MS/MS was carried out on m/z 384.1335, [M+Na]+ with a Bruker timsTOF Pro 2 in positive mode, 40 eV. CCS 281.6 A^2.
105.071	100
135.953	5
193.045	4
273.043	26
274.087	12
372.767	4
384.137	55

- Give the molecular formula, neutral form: C18H23N3O3S
- Inferred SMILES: Cc1ccc(S(=O)(=O)NC2(c3noc(C4CC4)n3)CCCC2)cc1C
